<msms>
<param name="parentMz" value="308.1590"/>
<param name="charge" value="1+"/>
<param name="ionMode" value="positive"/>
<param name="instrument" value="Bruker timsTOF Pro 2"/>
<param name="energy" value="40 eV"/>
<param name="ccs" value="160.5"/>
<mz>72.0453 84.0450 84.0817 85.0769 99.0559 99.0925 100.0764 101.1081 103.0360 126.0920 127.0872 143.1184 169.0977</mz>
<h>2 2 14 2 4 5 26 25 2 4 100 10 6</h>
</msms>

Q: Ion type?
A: [M+H]+
Q: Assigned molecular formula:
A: C13H20F3N3O2
Q: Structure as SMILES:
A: CC(=O)N1CCCN(C(=O)NCC2(C(F)(F)F)CC2)CC1
